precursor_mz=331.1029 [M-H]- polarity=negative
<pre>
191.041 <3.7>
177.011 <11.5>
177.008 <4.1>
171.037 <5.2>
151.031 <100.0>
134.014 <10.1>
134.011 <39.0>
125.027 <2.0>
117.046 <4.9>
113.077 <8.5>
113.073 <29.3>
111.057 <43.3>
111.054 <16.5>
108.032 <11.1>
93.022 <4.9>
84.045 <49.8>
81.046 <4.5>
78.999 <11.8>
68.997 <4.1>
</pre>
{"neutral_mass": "332.1096", "formula": "C13H15F3N4O3", "smiles": "c1(OCC(F)(F)F)cc(NC(=O)N2CCNC(=O)C2C)ccn1", "name": "2-methyl-3-oxo-N-[2-(2,2,2-trifluoroethoxy)pyridin-4-yl]piperazine-1-carboxamide", "instrument": "Bruker timsTOF Pro 2", "collision_energy": "60 eV", "ccs": "177.1"}
